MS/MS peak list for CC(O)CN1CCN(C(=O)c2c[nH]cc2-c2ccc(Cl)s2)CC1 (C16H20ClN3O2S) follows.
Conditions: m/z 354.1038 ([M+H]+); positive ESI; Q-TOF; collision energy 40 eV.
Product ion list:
m/e & Rel. Int. \\
72.081 & 3 \\
84.069 & 3 \\
84.082 & 2 \\
98.097 & 9 \\
127.124 & 28 \\
145.134 & 100 \\
146.007 & 2 \\
147.014 & 4 \\
166.006 & 3 \\
174.001 & 6 \\
175.009 & 22 \\
181.983 & 8 \\
209.978 & 100 \\
Collision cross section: 178.1
